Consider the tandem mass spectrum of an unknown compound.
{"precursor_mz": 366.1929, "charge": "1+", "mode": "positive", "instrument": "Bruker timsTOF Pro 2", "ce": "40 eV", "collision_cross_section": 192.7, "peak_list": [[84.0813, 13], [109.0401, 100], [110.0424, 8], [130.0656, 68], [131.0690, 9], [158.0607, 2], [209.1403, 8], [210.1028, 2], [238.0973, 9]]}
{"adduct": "[M+H]+", "formula": "C20H23N5O2", "smiles": "Cn1cc(C(=O)NC2CCN(C(=O)Cc3c[nH]c4ccccc34)CC2)cn1"}
